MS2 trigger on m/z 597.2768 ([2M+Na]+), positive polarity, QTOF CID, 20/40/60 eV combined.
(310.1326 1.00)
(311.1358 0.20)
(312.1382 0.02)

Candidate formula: C16H18FN3O. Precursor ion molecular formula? C32H36F2N6NaO2+. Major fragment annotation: 310.1326 C16H18FN3NaO+.
